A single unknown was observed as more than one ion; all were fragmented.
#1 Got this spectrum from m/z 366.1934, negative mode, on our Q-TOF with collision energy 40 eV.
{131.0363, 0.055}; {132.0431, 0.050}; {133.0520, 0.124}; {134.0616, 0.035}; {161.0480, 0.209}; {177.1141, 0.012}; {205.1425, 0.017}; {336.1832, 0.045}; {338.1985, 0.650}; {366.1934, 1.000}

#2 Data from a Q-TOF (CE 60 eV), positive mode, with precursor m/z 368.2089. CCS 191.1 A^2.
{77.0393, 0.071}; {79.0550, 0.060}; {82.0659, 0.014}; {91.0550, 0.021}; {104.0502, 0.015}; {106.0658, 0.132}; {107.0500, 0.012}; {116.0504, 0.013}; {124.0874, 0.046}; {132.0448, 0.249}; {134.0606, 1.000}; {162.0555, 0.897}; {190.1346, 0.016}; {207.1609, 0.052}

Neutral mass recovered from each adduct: 367.2007 from 366.1934 as [M-H]-, 367.2016 from 368.2089 as [M+H]+.
Give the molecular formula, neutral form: C20H25N5O2. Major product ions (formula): from the [M-H]- precursor, 338.1985 C19H24N5O-, 336.1832 C19H22N5O-, 134.0616 C8H8NO-. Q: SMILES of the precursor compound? O=C1COc2ccc(CN3CCC(c4nnc5n4CCCC5)CC3)cc2N1.
